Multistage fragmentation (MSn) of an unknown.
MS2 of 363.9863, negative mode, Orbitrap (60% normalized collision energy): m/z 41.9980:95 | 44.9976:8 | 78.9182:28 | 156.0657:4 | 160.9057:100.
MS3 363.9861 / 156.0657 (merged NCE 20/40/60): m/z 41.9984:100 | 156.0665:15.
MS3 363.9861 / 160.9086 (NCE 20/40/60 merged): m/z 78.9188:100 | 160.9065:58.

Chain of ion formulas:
C12H15BrNO5S-, minus C5H5BrO2S gives C7H10NO3-
1. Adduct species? [M+HCOO]-
2. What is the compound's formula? C11H14BrNO3S
3. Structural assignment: c1sc(C(=O)NCC2(O)CCOCC2)cc1Br
